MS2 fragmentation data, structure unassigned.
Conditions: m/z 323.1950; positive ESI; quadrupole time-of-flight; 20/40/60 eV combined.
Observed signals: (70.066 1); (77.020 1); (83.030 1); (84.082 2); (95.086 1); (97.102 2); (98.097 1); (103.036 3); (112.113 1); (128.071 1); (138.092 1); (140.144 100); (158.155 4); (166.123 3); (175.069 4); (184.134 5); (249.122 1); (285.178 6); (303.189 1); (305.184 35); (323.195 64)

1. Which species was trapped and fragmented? [M+H]+
2. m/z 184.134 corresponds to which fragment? C10H18NO2+
3. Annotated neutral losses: H2O (water) to 305.184
4. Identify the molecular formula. C15H25F3N2O2
5. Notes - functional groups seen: alcohol, urea, piperidine, trifluoromethyl
6. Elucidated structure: CC(C)(C)C1CCN(C(=O)NCC2(C(F)(F)F)CC2)CC1O
